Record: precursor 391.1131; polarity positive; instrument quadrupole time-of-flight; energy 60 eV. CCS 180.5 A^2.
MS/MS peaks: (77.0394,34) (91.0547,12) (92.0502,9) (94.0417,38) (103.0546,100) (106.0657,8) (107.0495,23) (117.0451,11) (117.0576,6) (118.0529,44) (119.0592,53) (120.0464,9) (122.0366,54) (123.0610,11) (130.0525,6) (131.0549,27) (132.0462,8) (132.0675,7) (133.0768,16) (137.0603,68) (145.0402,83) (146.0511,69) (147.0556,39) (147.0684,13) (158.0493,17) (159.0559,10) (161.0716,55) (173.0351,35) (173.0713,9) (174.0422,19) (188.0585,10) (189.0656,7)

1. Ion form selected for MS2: [M+H]+
2. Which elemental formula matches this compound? C19H19FN2O4S
3. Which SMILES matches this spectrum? COc1cc(Cc2noc(C(F)Cc3ccccc3)n2)ccc1S(C)(=O)=O
